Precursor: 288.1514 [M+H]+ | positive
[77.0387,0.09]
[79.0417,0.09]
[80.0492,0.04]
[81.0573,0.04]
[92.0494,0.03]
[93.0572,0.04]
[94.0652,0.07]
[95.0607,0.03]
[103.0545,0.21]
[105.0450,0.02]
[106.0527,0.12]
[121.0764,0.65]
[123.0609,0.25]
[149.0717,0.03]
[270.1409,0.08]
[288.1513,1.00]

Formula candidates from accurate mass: C18H22ClN (+0.2 ppm), C16H18FN3O (+2.6 ppm), C14H23FNO2P (-3.2 ppm), C9H15F2N9 (+7.9 ppm); 16 CHNOPSFCl formulas within 10 ppm. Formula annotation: C16H18FN3O. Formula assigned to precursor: C16H19FN3O+. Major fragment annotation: 123.0609 C8H8F+; 121.0764 C7H9N2+; 106.0527 C6H6N2+; 103.0545 C8H7+; 79.0417 C5H5N+. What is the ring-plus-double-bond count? 9. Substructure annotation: amide, benzene ring, pyridine, aryl fluoride. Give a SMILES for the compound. CN(C)c1ccnc(C(=O)NCCc2ccc(F)cc2)c1. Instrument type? Bruker timsTOF Pro 2. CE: stepped 20/40/60 eV. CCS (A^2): 165.1.
